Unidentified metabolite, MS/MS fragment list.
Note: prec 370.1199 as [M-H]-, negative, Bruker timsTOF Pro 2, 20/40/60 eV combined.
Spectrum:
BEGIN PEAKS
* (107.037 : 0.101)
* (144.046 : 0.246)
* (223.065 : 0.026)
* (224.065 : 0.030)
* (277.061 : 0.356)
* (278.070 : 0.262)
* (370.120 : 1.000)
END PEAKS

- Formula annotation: C22H17N3O3
- Structure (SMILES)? O=C(Nc1cccc(OCc2cccnc2)c1)c1c[nH]c(=O)c2ccccc12
